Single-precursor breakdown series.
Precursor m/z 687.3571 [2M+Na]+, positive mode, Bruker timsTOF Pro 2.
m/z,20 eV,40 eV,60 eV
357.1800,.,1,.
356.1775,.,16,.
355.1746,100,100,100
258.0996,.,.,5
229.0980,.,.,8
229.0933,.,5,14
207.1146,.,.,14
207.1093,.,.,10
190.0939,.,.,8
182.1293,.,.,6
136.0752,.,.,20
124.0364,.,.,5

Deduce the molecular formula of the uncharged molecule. C17H24N4O3. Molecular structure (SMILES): O(C)c1cccc(NC(=O)CN(C)Cc2nc(CC(C)C)no2)c1. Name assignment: N-(3-methoxyphenyl)-2-[methyl({[3-(2-methylpropyl)-1,2,4-oxadiazol-5-yl]methyl})amino]acetamide.
